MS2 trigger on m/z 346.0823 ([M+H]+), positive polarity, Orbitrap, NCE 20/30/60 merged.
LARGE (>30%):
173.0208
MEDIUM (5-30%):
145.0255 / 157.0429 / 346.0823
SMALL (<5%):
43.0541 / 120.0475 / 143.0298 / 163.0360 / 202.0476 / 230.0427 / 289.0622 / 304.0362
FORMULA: C14H14F3N3O2S
SMILES: CCCSc1nnc(CNC(=O)c2cccc(C(F)(F)F)c2)o1
